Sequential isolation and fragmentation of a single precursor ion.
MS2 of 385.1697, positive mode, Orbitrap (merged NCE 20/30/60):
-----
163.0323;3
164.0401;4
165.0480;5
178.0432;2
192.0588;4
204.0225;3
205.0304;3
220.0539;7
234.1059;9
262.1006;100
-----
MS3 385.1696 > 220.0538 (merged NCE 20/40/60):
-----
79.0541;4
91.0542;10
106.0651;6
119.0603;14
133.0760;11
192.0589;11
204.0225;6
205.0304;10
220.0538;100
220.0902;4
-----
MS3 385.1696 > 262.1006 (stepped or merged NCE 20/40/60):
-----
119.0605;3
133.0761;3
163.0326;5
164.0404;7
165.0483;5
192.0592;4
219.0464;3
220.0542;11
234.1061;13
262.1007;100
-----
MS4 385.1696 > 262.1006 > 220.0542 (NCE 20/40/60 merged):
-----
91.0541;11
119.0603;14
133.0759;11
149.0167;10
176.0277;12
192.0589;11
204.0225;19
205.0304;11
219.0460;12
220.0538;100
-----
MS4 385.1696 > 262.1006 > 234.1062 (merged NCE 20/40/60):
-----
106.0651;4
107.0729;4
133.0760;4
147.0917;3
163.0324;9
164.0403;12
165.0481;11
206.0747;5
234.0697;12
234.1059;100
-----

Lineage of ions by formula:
C20H25N4O2S+ -(C10H15NO)-> C10H10N3OS+
C20H25N4O2S+ -(C7H9NO)-> C13H16N3OS+ -(C3H6)-> C10H10N3OS+
C20H25N4O2S+ -(C7H9NO)-> C13H16N3OS+ -(CO)-> C12H16N3S+
Adduct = [M+H]+
Formula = C20H24N4O2S
Smiles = COc1ccccc1NC(=O)CSc1nnc2c(n1)C1(C)CCC2C1(C)C
